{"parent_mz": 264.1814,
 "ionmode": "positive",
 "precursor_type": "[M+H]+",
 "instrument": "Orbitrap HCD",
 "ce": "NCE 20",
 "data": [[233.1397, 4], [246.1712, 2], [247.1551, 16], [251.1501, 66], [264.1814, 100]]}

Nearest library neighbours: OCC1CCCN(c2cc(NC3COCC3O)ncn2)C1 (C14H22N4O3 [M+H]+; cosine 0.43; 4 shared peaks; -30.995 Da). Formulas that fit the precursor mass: C13H29NS2 (-0.1 ppm), C13H21N5O (-1.8 ppm), C12H25NO5 (+3.2 ppm). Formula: C13H21N5O. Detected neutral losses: H3N (ammonia) to 247.1551; CH5N (methylamine) to 233.1397. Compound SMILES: CNC(=O)c1ccc(N2CCC(CCN)CC2)nn1.
